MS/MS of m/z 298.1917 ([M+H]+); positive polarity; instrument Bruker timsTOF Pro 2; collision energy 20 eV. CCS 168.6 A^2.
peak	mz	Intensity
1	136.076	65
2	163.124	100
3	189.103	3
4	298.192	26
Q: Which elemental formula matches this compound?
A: C18H23N3O
Q: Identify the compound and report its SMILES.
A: CC(C)c1[nH]ccc1C(=O)N1CCCC(c2ccccn2)C1
